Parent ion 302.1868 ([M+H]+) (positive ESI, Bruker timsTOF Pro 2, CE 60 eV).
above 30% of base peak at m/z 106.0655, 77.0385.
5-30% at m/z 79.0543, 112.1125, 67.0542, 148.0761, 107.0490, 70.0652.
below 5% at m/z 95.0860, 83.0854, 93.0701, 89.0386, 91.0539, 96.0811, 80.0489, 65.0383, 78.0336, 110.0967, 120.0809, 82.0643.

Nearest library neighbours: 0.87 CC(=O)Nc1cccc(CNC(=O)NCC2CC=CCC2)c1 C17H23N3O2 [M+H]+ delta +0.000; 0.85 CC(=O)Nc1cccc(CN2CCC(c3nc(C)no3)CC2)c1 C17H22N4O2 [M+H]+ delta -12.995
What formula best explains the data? C17H23N3O2
For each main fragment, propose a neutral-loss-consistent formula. 148.0761 C9H10NO+, 112.1125 C7H14N+, 107.0490 C7H7O+, 106.0655 C7H8N+, 79.0543 C6H7+, 77.0385 C6H5+, 70.0652 C4H8N+, 67.0542 C5H7+
Which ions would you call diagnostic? 77.0385 = phenyl
Identify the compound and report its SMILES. C=CC1CCN(C(=O)NCc2cccc(NC(C)=O)c2)CC1
